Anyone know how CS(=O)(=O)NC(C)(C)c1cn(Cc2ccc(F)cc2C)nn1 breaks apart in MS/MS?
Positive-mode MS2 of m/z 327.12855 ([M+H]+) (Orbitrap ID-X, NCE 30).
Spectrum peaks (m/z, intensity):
123.06004, 1.00 C8H8F+; 173.04733, 0.02
188.05247, 0.11; 188.07066, 0.06
204.11815, 0.04
